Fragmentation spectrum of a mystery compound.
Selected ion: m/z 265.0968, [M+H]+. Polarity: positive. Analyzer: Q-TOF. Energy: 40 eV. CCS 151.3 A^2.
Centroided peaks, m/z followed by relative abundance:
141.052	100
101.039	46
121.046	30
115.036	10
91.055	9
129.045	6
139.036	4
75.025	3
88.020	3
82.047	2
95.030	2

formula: C11H12F4N2O
name: 3-(2,2-difluoroethyl)-1-[2-(3,4-difluorophenyl)ethyl]urea
smiles: C(F)(F)CNC(=O)NCCc1ccc(F)c(F)c1
